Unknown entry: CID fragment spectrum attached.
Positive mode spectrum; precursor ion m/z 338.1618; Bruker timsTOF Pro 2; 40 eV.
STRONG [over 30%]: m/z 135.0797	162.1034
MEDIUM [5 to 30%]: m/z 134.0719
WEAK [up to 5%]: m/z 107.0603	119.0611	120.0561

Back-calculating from [M+H]+, 338.1618 - 1.0073 yields a neutral mass of 337.1545 Da.
38 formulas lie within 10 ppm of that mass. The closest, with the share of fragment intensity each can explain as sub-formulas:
C18H19N5O2 +1.9 ppm, 100%
C13H20ClN9 +4.5 ppm, 100%
C13H17F2N9 -8.8 ppm, 100%
C16H18F3N5 +9.2 ppm, 100%
Explained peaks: C18H19N5O2 ties C13H20ClN9. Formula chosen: C18H19N5O2 (+1.9 ppm, RDBE 12).
MS2 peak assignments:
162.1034 C9H12N3+, loss of C9H8N2O2
134.0719 C7H8N3+, loss of C11H12N2O2
What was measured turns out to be CC(C(=O)N1CC(=O)Nc2ccccc21)N1CCc2cncnc2C1, i.e. C18H19N5O2.
